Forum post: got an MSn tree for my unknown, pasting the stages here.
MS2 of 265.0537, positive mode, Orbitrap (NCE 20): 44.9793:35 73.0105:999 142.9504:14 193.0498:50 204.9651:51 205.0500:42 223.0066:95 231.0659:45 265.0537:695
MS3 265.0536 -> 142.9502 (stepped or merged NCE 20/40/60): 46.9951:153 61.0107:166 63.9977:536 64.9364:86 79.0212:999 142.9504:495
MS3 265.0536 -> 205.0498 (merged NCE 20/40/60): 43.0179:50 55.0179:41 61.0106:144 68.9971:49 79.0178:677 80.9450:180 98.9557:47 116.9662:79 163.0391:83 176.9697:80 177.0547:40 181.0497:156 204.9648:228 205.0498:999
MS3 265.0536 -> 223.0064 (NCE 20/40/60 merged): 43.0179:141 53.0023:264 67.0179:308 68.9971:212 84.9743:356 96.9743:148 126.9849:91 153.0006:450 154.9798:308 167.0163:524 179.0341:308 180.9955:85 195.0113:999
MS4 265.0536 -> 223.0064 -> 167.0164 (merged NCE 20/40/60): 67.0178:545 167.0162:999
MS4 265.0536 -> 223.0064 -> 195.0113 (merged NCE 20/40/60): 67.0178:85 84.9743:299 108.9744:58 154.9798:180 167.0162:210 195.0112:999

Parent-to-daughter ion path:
C13H13O4S+ -(C2H4S)-> C11H9O4+
C13H13O4S+ -(C3H6)-> C10H7O4S+ -(C2O2)-> C8H7O2S+
C13H13O4S+ -(C3H6)-> C10H7O4S+ -(CO)-> C9H7O3S+
- What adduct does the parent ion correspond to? [M+H]+
- Which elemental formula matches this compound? C13H12O4S
- Compound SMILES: Cc1cc(=O)c2c(O)cc(OCC3CS3)cc2o1
- What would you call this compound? HSP27 inhibitor J2
